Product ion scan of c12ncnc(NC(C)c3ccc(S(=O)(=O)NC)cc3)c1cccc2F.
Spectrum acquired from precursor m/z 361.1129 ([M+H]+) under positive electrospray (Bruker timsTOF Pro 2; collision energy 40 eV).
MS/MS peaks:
Big peaks (>30%): [164.0627]
Mid-size peaks (5-30%): [134.0974 147.0363]
Small peaks (<5%): [119.0739]
